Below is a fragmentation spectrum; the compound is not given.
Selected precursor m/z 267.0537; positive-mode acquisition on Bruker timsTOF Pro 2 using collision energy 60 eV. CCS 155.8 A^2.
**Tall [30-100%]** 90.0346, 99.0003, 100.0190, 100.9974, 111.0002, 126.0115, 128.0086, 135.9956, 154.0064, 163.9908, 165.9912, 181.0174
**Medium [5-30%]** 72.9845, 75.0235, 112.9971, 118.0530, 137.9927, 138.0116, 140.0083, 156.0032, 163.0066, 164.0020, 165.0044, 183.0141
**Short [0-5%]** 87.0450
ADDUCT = [M+H]+
NEUTRAL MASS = 266.0458
FRAGMENTS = 181.0174 C8H6ClN2O+, 163.9908 C8H3ClNO+, 163.0066 C8H4ClN2+
FORMULA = C12H11ClN2O3
SMILES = O=C(CCn1cnc2cc(Cl)ccc2c1=O)OC
